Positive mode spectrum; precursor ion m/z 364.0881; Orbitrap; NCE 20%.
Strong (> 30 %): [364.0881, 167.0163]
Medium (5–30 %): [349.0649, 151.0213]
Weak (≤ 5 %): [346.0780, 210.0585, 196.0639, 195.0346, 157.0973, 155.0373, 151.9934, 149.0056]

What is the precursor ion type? [M+H]+. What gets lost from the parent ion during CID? CH3 (a methyl radical) to 349.0649. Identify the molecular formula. C17H18ClN3O2S. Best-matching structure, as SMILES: C[S+]([O-])c1cccc(C(=O)N2CCN(c3ccc(Cl)cn3)CC2)c1.
